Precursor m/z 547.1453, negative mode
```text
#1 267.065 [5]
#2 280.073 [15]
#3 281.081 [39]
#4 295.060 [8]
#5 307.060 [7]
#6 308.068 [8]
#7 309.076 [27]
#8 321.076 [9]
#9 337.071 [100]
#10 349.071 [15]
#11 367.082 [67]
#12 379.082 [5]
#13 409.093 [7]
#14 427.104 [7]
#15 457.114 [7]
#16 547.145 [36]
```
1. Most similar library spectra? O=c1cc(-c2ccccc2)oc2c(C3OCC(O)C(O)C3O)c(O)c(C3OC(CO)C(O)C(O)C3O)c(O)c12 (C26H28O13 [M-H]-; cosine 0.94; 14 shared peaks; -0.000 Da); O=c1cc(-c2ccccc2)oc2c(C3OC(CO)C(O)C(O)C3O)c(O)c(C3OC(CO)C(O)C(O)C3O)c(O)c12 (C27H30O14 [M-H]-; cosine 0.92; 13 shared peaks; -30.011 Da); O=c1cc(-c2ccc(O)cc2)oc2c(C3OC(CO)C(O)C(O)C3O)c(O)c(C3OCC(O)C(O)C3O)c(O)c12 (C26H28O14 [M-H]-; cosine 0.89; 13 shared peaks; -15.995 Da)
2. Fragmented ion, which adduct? [M-H]-
3. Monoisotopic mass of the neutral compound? 548.1530
4. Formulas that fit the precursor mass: C26H28O13 (-0.8 ppm), C19H24F4N10OS2 (+2.5 ppm), C26H30ClF4O4P (+3.5 ppm), C22H32N2O10S2 (+5.0 ppm); 339 CHNOPSFCl formulas within 5 ppm
5. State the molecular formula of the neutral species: C26H28O13
6. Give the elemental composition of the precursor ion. C26H27O13-
7. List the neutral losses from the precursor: C6H12O6 (a hexose) to 367.082
8. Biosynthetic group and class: Shikimates and Phenylpropanoids / Flavonoids / Flavones
9. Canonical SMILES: O=c1cc(-c2ccccc2)oc2c(C3OC(CO)C(O)C(O)C3O)c(O)c(C3OCC(O)C(O)C3O)c(O)c12
10. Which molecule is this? Chrysin 6-C-arabinoside 8-C-glucoside
11. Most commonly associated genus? Scutellaria
12. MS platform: Orbitrap ID-X
13. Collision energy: stepped or merged NCE 20/45/60
